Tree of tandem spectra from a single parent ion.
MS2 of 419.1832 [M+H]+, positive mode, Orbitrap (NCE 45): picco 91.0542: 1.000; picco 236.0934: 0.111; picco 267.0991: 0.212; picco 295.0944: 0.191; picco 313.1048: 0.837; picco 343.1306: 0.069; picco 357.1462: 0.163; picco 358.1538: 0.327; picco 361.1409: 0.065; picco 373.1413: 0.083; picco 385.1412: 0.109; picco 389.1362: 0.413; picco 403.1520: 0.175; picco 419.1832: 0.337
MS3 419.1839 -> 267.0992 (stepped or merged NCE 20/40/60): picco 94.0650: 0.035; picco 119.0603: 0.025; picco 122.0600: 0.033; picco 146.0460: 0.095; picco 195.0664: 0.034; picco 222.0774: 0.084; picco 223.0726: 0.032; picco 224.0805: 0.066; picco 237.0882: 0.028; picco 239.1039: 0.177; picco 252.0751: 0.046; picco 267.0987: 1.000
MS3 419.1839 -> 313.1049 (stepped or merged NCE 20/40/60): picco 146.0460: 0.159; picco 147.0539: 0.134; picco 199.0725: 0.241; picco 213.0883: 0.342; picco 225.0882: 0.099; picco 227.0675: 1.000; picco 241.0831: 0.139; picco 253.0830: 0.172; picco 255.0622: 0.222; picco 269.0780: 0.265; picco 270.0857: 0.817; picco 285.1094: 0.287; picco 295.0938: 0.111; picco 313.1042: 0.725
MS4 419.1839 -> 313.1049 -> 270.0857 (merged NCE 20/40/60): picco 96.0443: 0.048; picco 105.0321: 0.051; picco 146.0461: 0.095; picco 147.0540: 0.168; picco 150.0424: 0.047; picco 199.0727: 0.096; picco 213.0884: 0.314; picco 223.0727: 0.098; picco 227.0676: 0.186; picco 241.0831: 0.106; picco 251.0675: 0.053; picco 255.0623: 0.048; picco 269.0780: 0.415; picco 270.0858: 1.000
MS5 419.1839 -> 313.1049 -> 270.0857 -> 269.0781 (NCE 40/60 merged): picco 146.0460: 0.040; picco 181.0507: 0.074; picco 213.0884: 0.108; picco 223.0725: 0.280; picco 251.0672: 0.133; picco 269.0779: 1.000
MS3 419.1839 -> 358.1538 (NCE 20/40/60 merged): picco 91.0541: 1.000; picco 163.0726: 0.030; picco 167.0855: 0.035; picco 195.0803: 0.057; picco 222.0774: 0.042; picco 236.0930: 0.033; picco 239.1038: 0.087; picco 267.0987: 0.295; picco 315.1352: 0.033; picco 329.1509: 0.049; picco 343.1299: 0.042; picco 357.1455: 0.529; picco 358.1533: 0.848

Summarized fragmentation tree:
C22H23N6O3+ -(C9H12O2)-> C13H11N6O+
C22H23N6O3+ -(C8H10)-> C14H13N6O3+
Question: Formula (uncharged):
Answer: C22H22N6O3
Question: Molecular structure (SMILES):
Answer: COc1cc(Nc2nc(NCc3ccccc3)c3nccnc3n2)cc(OC)c1OC
